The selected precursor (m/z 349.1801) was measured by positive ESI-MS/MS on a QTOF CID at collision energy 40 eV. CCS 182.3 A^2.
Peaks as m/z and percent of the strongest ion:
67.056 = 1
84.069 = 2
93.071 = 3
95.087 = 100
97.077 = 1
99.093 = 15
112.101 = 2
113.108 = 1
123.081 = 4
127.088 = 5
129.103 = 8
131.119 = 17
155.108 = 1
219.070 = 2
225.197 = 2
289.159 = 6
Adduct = [M+H]+
Formula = C15H28N2O5S
Smiles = COC(=O)C1(CS(=O)(=O)N2CCN(CCO)CC2)CCCCC1
